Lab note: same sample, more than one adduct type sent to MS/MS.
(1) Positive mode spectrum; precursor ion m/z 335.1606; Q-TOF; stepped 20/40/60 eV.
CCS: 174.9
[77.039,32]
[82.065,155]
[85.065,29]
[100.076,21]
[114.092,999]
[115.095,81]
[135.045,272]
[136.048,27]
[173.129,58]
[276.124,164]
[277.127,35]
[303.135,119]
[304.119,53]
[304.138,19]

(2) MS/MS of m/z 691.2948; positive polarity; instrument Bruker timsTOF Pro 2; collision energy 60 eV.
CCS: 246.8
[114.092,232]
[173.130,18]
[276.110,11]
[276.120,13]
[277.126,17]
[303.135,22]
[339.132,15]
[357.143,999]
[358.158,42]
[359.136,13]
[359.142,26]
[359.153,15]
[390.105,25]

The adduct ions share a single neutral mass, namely 334.1533 from 335.1606 as [M+H]+, 334.1528 from 691.2948 as [2M+Na]+.
What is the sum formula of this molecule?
C17H22N2O5
Top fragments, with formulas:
from the [M+H]+ precursor, 303.135 C16H19N2O4+, 276.124 C15H18NO4+, 135.045 C8H7O2+, 114.092 C6H12NO+, 82.065 C5H8N+
Elucidated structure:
CNC(=O)C1(COC)CCCN1C(=O)Cc1ccc2c(c1)OCO2
